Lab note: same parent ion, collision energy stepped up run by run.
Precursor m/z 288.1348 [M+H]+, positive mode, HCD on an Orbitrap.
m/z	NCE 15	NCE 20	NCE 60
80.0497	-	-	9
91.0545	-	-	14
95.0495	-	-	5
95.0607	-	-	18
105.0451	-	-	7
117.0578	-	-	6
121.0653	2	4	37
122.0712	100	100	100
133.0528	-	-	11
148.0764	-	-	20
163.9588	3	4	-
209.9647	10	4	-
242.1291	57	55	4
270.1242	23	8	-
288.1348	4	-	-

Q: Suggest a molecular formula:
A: C15H17N3O3
Q: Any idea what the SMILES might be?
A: COc1cccc(C(O)C(=O)N2CCc3cn[nH]c3C2)c1
